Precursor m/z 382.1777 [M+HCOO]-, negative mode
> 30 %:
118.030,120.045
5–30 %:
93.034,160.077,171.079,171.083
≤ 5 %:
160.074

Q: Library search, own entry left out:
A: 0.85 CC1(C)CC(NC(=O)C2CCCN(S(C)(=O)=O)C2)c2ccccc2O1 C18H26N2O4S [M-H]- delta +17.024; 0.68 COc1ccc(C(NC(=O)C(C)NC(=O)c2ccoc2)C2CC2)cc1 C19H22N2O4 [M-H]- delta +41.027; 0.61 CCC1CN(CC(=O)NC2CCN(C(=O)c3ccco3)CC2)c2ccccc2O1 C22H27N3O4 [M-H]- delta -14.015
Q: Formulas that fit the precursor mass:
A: C20H23N3O2 (+1.4 ppm), C10H21F2N9O2 (+2.6 ppm), C19H28ClNO2 (-4.0 ppm), C16H29ClFNO3 (-7.4 ppm), C17H27N3O2S (-8.6 ppm); 30 CHNOPSFCl formulas within 10 ppm
Q: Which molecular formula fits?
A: C20H23N3O2
Q: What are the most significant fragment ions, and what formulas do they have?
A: 171.083 C12H11O-; 160.077 C10H10NO-; 120.045 C7H6NO-; 118.030 C7H4NO-; 93.034 C6H5O-
Q: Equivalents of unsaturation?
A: 11
Q: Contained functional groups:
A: urea, benzene ring, pyridine
Q: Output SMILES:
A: CC(NC(=O)NC1CC2(CCC2)Oc2ccccc21)c1cccnc1
Q: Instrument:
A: Bruker timsTOF Pro 2
Q: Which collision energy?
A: 60 eV
Q: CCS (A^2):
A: 197.8
